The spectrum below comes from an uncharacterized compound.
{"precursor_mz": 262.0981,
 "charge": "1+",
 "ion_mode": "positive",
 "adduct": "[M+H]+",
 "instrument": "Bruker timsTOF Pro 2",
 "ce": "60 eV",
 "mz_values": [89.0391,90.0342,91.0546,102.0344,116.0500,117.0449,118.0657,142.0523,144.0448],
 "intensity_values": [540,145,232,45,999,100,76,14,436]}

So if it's [M+H]+, the molecule itself is 262.0981 - 1.0073 = 261.0908 Da.
We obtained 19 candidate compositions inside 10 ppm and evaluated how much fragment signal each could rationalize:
C13H12FN3O2 -2.0 ppm, 99%
C16H11N3O +2.3 ppm, 99%
C14H16NO2P -4.0 ppm, 96%
C15H16ClNO -4.7 ppm, 96%
C11H11F4N3 +7.3 ppm, 83%
Coverage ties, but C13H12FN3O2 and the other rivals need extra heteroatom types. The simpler C16H11N3O is right (+2.3 ppm; RDBE 13).
Major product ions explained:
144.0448 C9H6NO+, loss of C7H6N2
118.0657 C8H8N+, loss of C8H4N2O
117.0449 C7H5N2+, loss of C9H7NO
116.0500 C8H6N+, loss of C8H6N2O
90.0342 C6H4N+, loss of C10H8N2O
Our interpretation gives N-(2-cyanophenyl)-1H-indole-3-carboxamide (C16H11N3O): c1ccc2c(C(=O)Nc3ccccc3C#N)c[nH]c2c1
